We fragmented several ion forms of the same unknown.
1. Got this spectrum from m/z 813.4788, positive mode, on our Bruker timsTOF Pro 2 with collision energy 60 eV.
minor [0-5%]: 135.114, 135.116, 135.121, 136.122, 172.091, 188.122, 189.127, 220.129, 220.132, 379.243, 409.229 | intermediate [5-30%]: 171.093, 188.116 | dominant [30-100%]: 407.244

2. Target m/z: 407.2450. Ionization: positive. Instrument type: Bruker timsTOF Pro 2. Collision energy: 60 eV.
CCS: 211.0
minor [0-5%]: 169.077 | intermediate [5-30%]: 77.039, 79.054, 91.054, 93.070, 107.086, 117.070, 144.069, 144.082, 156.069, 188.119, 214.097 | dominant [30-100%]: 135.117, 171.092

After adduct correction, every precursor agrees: 406.2358 from 813.4788 as [2M+H]+; 406.2377 from 407.2450 as [M+H]+.
Formula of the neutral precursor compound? C24H30N4O2. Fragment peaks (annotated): from the [2M+H]+ precursor, 407.244 C24H31N4O2+; 171.093 C11H11N2+. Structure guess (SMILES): CC(NC(=O)CNC(=O)C12CC3CC(CC(C3)C1)C2)c1ccc(-n2ccnc2)cc1.
